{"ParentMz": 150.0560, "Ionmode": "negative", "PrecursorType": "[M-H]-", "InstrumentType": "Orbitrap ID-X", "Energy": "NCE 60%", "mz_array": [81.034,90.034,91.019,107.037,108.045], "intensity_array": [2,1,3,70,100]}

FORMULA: C8H9NO2
CLASS: Benzene and substituted derivatives / Anilides
NP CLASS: Alkaloids; Anthranilic acid alkaloids
SMILES: CC(=O)Nc1ccccc1O
NAME: 2-Acetamidophenol
REPORTED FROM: Streptomyces xanthophaeus, Huperzia serrata
